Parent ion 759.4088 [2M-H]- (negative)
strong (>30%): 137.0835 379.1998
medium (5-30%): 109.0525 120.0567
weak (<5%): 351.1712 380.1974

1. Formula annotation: C19H24N8O
2. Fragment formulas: 379.1998 C19H23N8O-, 137.0835 C6H9N4-, 109.0525 C4H5N4-
3. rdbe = 12
4. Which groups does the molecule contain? amide, pyrazole, pyrimidine
5. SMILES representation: Cc1cc(C)nc(-n2nc(C)c(CC(=O)NC3(c4nnc[nH]4)CCC3)c2C)n1
6. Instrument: Bruker timsTOF Pro 2
7. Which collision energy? 60 eV
8. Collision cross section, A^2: 266.2
